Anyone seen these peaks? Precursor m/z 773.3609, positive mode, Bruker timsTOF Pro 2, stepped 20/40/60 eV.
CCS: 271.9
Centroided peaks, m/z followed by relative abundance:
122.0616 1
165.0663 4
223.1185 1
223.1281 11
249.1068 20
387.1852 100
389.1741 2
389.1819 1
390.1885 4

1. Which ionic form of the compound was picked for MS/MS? [2M+H]+
2. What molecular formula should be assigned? C20H26N4O2S
3. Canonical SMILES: COc1ccncc1CNC(=O)N1CCCC(c2nc3c(s2)CCCC3)C1
